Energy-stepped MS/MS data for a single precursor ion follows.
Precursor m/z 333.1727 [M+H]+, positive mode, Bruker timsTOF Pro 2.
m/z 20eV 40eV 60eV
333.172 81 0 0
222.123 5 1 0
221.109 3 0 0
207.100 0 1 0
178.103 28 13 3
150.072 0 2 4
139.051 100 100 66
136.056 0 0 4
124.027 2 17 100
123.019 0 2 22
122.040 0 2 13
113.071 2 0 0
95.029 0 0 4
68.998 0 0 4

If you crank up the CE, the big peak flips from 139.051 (C6H7N2O2+) to 124.027 (C5H4N2O2+).
Molecular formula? C17H21FN4O2. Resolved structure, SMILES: COc1c(C(=O)NC2CCCN(c3ccccc3F)C2)cnn1C. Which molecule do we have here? N-[1-(2-fluorophenyl)piperidin-3-yl]-5-methoxy-1-methyl-1H-pyrazole-4-carboxamide.
